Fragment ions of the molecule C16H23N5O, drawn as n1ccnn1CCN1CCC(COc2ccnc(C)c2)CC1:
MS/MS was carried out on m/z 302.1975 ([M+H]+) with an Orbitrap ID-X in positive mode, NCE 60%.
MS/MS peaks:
mz: 205.1451,193.1447,164.1183,150.1024,137.1071,124.1117,110.0961,96.0803,96.0552,95.0726,82.0648,70.0647,69.0695,56.0491
Abund: 42,1000,173,41,51,843,100,139,163,71,80,84,92,102
